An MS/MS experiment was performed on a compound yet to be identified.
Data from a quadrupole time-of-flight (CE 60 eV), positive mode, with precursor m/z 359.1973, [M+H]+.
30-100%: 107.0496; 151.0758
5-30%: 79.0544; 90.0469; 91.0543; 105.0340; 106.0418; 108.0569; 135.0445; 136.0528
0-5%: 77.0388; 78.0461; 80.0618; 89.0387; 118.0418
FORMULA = C20H26N2O4
SMILES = COc1ccc(CN2CC(OC)CC2COc2cccnc2)cc1OC
